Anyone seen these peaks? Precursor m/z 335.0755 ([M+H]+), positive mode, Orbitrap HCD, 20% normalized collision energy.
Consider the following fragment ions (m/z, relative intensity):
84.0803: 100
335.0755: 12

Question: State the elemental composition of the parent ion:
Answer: C16H20BrN2O+
Question: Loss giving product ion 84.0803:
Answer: C11H10BrNO
Question: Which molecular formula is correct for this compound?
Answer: C16H19BrN2O
Question: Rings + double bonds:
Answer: 8
Question: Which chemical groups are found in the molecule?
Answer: tertiary amine, benzene ring, indole, pyrrolidine, aryl bromide
Question: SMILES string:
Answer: CC(=O)n1cc(CC2CCCN2C)c2cc(Br)ccc21
